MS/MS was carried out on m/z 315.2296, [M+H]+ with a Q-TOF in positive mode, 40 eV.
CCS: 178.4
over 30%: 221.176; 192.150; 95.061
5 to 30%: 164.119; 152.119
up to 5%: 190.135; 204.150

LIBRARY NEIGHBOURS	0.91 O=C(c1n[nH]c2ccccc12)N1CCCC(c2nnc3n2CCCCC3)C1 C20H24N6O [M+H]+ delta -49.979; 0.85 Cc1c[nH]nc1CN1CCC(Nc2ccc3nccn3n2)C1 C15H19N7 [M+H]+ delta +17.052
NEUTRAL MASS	314.2219
CANDIDATE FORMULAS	C17H26N6 (+1.4 ppm), C14H27FN6O (-2.3 ppm), C16H30F4O (-3.0 ppm), C16H31ClN4 (-4.5 ppm), C11H28F2N6O2 (-5.9 ppm); 10 CHNOPSFCl formulas within 10 ppm
FORMULA	C17H26N6
GROUPS	tertiary amine; piperidine; pyrazole
SMILES	Cc1n[nH]cc1CN1CCCC(c2nnc3n2CCCCC3)C1
